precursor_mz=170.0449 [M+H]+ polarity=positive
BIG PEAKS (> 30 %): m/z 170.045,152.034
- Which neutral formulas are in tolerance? C7H7NO4 (+0.7 ppm), C5H9F2NOS (+2.0 ppm)
- What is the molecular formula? C7H7NO4
- Which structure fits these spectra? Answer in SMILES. c1(=O)[nH]ccc(OC)c1C(=O)O
- Instrument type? Orbitrap ID-X
- Collision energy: NCE 15
